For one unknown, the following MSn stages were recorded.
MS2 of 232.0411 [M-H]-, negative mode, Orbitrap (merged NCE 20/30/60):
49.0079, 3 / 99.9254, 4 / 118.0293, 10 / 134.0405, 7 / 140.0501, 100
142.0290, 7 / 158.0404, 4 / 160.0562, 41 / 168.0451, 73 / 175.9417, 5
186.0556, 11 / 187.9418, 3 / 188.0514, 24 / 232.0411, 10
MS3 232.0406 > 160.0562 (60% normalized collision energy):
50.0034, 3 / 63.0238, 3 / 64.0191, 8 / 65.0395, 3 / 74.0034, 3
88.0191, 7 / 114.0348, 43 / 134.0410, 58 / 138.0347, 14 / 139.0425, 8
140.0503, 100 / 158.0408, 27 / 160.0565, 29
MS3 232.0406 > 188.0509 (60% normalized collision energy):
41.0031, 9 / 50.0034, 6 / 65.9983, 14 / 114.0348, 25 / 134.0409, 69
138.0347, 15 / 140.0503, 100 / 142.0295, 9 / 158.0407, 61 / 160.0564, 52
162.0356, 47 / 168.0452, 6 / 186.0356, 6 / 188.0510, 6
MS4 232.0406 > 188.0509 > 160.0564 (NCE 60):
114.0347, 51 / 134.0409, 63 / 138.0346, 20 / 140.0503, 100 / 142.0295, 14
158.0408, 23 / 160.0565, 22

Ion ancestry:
C12H7FNO3- -(C2O3)-> C10H7FN-
C12H7FNO3- -(CO2)-> C11H7FNO- -(CO)-> C10H7FN-
What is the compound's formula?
C12H8FNO3
Candidate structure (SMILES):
O=C(O)c1ccc(=O)n(-c2ccccc2F)c1
Name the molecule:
1-(2-fluorophenyl)-6-oxo-1,6-dihydropyridine-3-carboxylic acid
